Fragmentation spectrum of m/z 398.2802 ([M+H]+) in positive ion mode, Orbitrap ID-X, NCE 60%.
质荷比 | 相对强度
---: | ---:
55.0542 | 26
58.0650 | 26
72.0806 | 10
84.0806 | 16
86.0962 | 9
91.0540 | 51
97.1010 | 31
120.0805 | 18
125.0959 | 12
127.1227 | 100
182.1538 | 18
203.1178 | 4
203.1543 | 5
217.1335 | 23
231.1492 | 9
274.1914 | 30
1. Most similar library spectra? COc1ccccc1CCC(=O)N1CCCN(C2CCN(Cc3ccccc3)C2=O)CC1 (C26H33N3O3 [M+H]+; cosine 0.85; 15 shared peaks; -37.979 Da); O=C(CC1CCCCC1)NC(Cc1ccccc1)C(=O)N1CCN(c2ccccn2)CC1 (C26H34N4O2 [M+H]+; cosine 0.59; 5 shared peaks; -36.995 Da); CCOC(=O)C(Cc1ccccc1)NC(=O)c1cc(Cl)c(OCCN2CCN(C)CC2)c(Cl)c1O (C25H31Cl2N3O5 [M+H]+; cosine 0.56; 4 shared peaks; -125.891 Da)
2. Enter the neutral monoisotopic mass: 397.2729
3. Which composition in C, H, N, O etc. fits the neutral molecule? C24H35N3O2
4. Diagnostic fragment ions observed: 91.0540 = benzyl/tropylium
5. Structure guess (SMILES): O=C(CC1CCCCC1)N1CCCN(C2CCN(Cc3ccccc3)C2=O)CC1
